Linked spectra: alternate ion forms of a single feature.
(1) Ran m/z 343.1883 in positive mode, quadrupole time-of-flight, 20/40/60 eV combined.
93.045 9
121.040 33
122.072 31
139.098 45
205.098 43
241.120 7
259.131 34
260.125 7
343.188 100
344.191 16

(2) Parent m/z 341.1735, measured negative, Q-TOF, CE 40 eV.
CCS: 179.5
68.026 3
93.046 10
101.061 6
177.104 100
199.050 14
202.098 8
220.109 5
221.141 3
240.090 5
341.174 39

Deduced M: 342.1810 from 343.1883 as [M+H]+, 342.1808 from 341.1735 as [M-H]-.
Candidate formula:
C17H22N6O2
Peak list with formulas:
from the [M+H]+ precursor, 259.131 C12H15N6O+, 205.098 C11H13N2O2+, 139.098 C6H11N4+, 122.072 C6H8N3+, 121.040 C6H5N2O+
Any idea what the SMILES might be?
CC(C)(C)C(=O)Nc1ccncc1C(=O)NC1CCCn2ncnc21
